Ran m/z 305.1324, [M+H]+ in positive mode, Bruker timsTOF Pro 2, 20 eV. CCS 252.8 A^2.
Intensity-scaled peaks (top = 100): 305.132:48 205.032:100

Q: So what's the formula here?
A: C16H20N2O2S
Q: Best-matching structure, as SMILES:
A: COc1ccc2sc(C(=O)N(C)C3CCNC3)c(C)c2c1
Q: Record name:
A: 5-methoxy-N,3-dimethyl-N-(pyrrolidin-3-yl)-1-benzothiophene-2-carboxamide
